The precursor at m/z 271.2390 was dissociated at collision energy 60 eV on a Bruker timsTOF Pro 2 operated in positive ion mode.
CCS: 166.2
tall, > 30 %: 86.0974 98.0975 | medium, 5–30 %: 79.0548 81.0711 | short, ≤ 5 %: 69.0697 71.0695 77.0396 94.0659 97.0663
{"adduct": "[M+H]+", "candidate_formulas": "C15H30N2O2 (+3.7 ppm)", "formula": "C15H30N2O2", "diagnostic_ions": "86.0974 = leucine/isoleucine immonium", "groups": "amide; primary amine", "smiles": "CCCOC1CCCN(C(=O)C(N)CC(C)C)CC1"}
